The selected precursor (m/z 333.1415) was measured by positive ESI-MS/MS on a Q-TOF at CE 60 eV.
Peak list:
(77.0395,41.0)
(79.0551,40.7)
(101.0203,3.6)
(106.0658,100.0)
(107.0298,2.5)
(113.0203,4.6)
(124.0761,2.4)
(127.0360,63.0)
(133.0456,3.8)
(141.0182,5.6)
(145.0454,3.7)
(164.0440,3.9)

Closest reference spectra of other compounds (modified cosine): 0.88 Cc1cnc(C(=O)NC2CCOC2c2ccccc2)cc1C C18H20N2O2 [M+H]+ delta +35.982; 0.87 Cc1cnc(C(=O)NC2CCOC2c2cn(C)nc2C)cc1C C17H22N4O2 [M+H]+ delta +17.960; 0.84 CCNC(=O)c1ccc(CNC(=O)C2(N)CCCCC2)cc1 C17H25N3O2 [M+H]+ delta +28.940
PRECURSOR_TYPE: [M+H]+
Q: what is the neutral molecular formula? C18H18F2N2O2
Structure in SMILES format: Cc1cnc(C(=O)NC2CCOC2c2ccc(F)c(F)c2)c(C)c1
